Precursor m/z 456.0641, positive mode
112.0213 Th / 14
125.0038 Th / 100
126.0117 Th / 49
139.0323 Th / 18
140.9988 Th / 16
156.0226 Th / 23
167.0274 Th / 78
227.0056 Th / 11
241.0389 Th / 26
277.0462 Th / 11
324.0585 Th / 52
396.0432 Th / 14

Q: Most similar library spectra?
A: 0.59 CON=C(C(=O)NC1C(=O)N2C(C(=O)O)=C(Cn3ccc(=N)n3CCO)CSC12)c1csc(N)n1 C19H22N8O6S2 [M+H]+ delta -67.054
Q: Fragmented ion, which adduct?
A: [M+H]+
Q: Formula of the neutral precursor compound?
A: C16H17N5O7S2
Q: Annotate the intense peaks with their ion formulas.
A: 324.0585 C12H14N5O2S2+; 241.0389 C8H9N4O3S+; 167.0274 C7H7N2OS+; 156.0226 C5H6N3OS+; 140.9988 C4H3N3OS+; 126.0117 C4H4N3S+; 125.0038 C4H3N3S+; 112.0213 C5H6NS+
Q: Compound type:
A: Organoheterocyclic compounds > Lactams > Beta lactams
Q: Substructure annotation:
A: carboxylic acid; ester; amide; lactam; thioether; thiazole
Q: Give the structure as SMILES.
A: N12C(=O)C(NC(=O)C(=NOC)c3csc(N)n3)C1SCC(COC(C)=O)=C2C(=O)O
Q: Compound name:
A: cefotaxime
Q: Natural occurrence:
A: Melodinus khasianus, Melodinus cochinchinensis
Q: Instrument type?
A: Orbitrap ID-X
Q: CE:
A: NCE 15/20/60 merged
